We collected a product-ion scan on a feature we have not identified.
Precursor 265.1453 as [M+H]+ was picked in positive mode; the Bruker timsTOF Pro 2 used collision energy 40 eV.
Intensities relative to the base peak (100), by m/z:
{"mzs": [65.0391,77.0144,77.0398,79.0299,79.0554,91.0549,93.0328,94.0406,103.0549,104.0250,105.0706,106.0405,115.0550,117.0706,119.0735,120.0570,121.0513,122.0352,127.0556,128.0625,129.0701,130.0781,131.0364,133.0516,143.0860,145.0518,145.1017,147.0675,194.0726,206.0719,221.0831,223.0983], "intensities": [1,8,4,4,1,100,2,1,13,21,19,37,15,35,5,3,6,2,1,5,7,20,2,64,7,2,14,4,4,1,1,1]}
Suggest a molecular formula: C16H16N4. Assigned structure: CC1(C)C(Nc2cnc(C#N)cn2)C1c1ccccc1.
